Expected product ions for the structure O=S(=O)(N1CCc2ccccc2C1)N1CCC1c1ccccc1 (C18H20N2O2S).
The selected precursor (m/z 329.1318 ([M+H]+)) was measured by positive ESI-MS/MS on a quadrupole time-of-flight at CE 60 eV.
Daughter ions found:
105.070/11 C8H9+
117.059/100 C8H7N+
132.080/67 C9H10N+
133.089/17 C9H11N+
CCS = 247.0
